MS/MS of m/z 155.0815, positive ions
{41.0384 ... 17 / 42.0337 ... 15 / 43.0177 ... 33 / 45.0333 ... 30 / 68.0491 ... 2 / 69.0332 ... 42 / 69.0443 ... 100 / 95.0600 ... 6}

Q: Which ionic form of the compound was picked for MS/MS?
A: [M+H]+
Q: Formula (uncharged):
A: C7H10N2O2
Q: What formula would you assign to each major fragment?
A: 95.0600 C5H7N2+; 69.0443 C3H5N2+; 69.0332 C4H5O+; 45.0333 C2H5O+; 43.0177 C2H3O+; 41.0384 C3H5+
Q: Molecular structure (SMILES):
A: CC(CC(=O)O)n1cccn1
Q: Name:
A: 3-(1H-Pyrazol-1-yl)butanoic acid
Q: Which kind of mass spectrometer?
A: Orbitrap ID-X
Q: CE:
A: 60% (normalized)
